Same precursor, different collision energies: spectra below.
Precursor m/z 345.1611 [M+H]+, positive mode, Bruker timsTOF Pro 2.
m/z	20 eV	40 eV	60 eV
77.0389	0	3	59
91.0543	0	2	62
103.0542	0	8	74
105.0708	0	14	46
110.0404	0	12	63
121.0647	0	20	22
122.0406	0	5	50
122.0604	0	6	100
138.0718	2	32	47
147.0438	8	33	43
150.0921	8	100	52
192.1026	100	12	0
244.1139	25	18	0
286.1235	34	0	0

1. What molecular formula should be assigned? C19H21FN2O3
2. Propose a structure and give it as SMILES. CCOc1ccccc1C(CC(=O)Nc1ccccc1F)NC(C)=O
3. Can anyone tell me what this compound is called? 3-acetamido-3-(2-ethoxyphenyl)-N-(2-fluorophenyl)propanamide
